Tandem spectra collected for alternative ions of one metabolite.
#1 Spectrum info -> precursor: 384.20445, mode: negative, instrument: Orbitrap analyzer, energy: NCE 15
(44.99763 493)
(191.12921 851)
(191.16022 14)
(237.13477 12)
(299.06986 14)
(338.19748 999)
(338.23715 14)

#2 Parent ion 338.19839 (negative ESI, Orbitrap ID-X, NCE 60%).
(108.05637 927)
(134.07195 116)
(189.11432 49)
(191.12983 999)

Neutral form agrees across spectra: 339.2062 from 384.20445 as [M+HCOO]-, 339.2057 from 338.19839 as [M-H]-.
Formula: C19H25N5O
Fragments: from the [M-H]- precursor, 191.12983 C10H15N4-; 189.11432 C10H13N4-; 134.07195 C7H8N3-; 108.05637 C5H6N3-
Smiles: Cc1cc(NC2CCN(C(=O)Nc3ccc(C)c(C)c3)CC2)ncn1
Name: N-(3,4-Dimethylphenyl)-4-[(6-methylpyrimidin-4-yl)amino]piperidine-1-carboxamide
